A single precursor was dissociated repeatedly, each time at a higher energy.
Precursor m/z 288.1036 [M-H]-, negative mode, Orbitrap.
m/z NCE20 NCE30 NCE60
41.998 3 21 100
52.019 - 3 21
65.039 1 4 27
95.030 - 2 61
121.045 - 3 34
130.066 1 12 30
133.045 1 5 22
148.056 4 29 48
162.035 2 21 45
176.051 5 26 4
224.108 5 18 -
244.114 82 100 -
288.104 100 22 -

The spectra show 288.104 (C16H15FNO3-) as the strongest signal at low energy, with 41.998 (CNO-) taking its place at high energy.
1. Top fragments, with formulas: 244.114 C15H15FNO-, 224.108 C15H14NO-, 148.056 C9H7FN-, 133.045 C9H6F-, 130.066 C9H8N-, 121.045 C8H6F-, 95.030 C6H4F-, 65.039 C5H5-
2. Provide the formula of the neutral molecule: C16H16FNO3
3. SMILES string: O=C(O)c1ccc(F)c2c1CN(C(=O)C1CC=CC1)CC2
